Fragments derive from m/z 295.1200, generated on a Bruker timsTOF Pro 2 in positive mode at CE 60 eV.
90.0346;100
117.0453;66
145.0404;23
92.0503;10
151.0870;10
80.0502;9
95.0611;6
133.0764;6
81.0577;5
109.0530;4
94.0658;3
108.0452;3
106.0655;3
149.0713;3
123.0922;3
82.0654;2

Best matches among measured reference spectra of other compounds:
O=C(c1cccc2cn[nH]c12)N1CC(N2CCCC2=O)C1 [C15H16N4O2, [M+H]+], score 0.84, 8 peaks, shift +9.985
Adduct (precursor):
[M+H]+
Formulas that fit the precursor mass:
C14H19N2O3P (-2.1 ppm), C16H14N4O2 (+3.6 ppm), C16H22OS2 (+5.2 ppm), C12H20ClFN2O3 (-6.5 ppm), C7H17F3N4O5 (-8.1 ppm); 33 CHNOPSFCl formulas within 10 ppm
What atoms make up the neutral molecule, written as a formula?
C16H14N4O2
Precursor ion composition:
C16H15N4O2+
Canonical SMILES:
Cc1ccc2c(n1)OCCN2C(=O)c1cccc2cn[nH]c12
